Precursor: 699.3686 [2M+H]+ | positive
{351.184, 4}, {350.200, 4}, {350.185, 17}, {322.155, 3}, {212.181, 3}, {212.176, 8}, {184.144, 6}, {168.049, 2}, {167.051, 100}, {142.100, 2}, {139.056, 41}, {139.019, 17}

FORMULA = C18H24FN3O3
FRAGMENTS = 184.144 C9H18N3O+, 167.051 C9H8FO2+, 139.019 C7H4FO2+
SMILES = CCOc1c(F)cccc1C(=O)N1CCC2C(C1)NC(=O)N2C(C)C
NAME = (3aR,7aS)-5-(2-ethoxy-3-fluorobenzoyl)-1-(propan-2-yl)-octahydro-1H-imidazo[4,5-c]pyridin-2-one
INSTRUMENT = Bruker timsTOF Pro 2
COLLISION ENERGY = 60 eV
CCS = 254.6
